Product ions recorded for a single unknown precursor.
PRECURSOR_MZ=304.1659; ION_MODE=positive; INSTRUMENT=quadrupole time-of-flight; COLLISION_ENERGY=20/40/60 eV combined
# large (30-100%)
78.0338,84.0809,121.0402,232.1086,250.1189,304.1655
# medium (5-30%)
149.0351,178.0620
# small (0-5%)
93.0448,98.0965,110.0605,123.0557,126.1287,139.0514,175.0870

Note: [M+H]+ assumed; M = 304.1659 - 1.0073 = 303.1586 Da.
The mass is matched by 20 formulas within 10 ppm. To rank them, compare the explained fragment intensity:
C16H21N3O3 +1.1 ppm, 99%
C10H22N7O2P +4.5 ppm, 91%
C9H18FN9O2 +6.2 ppm, 90%
C9H21N9OS -1.2 ppm, 73%
C11H22ClN7O +3.9 ppm, 72%
On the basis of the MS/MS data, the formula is C16H21N3O3 (+1.1 ppm; 8 rings and double bonds).
Fragment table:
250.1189 C12H16N3O3+, loss of C4H6
232.1086 C12H14N3O2+, loss of C4H8O
178.0620 C8H8N3O2+, loss of C8H14O
149.0351 C7H5N2O2+, loss of C9H17NO
121.0402 C6H5N2O+, loss of C10H17NO2
110.0605 C6H8NO+, loss of C10H14N2O2
84.0809 C5H10N+, loss of C11H12N2O3; tetrahydropyridinium (piperidine type)
78.0338 C5H4N+, loss of C11H18N2O3
Structural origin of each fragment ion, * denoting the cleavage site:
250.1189 *OC1CCCN(C(=O)c2ccc(C(N)=O)cn2)C1
232.1086 *C1CCCN(C(=O)c2ccc(C(N)=O)cn2)C1
149.0351 *C(=O)c1ccc(C(N)=O)cn1
121.0402 *c1ccc(C(N)=O)cn1
What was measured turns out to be NC(=O)c1ccc(C(=O)N2CCCC(OCC3CC3)C2)nc1, i.e. C16H21N3O3.
